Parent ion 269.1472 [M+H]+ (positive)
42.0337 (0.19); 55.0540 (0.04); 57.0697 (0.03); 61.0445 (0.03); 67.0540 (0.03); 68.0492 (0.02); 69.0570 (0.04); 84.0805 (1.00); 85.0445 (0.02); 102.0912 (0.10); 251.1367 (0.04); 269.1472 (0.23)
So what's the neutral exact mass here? 268.1399. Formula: C11H19F3N2O2. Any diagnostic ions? 57.0697 = butyl cation. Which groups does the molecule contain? alcohol; urea; trifluoromethyl. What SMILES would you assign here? CCC1(O)CN(C(=O)NC(C(C)C)C(F)(F)F)C1. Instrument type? Orbitrap ID-X, MSn scans merged into one pseudo-MS2. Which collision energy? NCE 20/30/40/60 merged.
